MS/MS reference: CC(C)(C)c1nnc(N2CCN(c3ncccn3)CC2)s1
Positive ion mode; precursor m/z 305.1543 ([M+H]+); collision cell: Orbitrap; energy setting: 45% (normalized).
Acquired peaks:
large (> 30 %): m/z 122.071	148.087	184.090
medium (5–30 %): m/z 305.155
small (≤ 5 %): m/z 57.070	95.060	128.028	135.092	141.048	169.067	171.055	207.070	210.106	262.112
